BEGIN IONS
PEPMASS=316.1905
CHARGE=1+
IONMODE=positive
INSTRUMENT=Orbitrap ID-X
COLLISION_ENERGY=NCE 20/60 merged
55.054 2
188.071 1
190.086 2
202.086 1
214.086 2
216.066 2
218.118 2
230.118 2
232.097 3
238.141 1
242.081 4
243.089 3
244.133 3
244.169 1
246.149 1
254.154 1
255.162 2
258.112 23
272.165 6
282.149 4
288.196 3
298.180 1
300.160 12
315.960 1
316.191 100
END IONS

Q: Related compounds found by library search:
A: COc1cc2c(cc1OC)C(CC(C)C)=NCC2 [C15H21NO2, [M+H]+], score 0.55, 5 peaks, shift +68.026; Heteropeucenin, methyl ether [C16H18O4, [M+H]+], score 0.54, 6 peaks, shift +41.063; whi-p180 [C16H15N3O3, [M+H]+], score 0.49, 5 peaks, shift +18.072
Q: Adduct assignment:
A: [M+H]+
Q: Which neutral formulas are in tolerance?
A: C19H25NO3 (-0.7 ppm), C11H27ClFN5O2 (-1.6 ppm), C12H22FN7O2 (+4.2 ppm); 12 CHNOPSFCl formulas within 5 ppm
Q: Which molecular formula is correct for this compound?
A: C19H25NO3
Q: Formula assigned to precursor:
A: C19H26NO3+
Q: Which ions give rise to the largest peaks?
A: 300.160 C18H22NO3+, 272.165 C17H22NO2+, 258.112 C15H16NO3+
Q: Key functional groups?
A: ketone, methoxy, benzene ring
Q: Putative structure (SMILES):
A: COc1cc2c(cc1OC)C1=CC(=O)C(CC(C)C)CN1CC2
